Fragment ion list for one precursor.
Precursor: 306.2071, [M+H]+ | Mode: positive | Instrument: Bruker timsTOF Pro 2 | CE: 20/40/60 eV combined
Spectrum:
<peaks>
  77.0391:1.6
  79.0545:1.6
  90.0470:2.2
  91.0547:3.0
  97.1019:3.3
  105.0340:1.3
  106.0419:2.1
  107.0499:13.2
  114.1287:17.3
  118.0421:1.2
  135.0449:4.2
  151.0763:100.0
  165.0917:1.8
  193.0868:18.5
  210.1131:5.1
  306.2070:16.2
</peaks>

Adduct [M+H]+ -> M = 306.2071 - 1.0073 = 305.1998 Da
10 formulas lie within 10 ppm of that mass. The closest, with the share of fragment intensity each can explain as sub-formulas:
C18H27NO3 +2.4 ppm, 100%
C13H28ClN5O +5.2 ppm, 85%
C12H28N5O2P +5.8 ppm, 27%
Formula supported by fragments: C18H27NO3, +2.4 ppm, RDBE 6.
Product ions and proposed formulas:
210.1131 C11H16NO3+, loss of C7H12
193.0868 C11H13O3+, loss of C7H15N
151.0763 C9H11O2+, loss of C9H17NO
114.1287 C7H16N+, loss of C11H12O3
107.0499 C7H7O+, loss of C11H21NO2; hydroxybenzyl
Here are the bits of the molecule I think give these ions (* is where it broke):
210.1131 *NC(=O)CCc1ccc(OC)c(OC)c1
193.0868 *C(=O)CCc1ccc(OC)c(OC)c1
151.0763 *Cc1ccc(OC)c(OC)c1
114.1287 *NC1CCCCCC1
The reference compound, C1CCCC(NC(=O)CCc2ccc(OC)c(OC)c2)CC1, has the formula C18H27NO3.
